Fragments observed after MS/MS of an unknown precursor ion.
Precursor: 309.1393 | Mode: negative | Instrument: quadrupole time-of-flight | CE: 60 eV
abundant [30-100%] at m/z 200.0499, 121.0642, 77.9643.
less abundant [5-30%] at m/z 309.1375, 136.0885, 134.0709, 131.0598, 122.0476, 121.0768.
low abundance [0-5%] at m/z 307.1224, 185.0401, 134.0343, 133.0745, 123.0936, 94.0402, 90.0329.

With [M-H]- as the ion type, we get M = 309.1393 + 1.0073 = 310.1466.
Filtering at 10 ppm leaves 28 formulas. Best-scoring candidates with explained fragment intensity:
C12H16F2N8 -0.1 ppm, 68%
C14H22N4O2S +0.7 ppm, 97%
C11H23FN4O3S -2.9 ppm, 95%
C9H17F3N8O -3.8 ppm, 67%
C12H27N2O3PS -4.6 ppm, 95%
C14H22N4O2S is favoured by the fragmentation data (+0.7 ppm; RDBE 6).
Working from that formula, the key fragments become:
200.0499 C7H10N3O2S-, loss of C7H11N
121.0768 C7H9N2-, loss of C7H12N2O2S
77.9643 NO2S-, loss of C14H21N3
Which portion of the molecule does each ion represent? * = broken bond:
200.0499 *NS(=O)(=O)c1cc(C2CC2)nn1C
121.0768 *c1cc(C2CC2)nn1C
77.9643 *NS(*)(=O)=O
Final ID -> O=S(=O)(NC12CCCC1NCC2)c1cc(C2CC2)nn1C | C14H22N4O2S
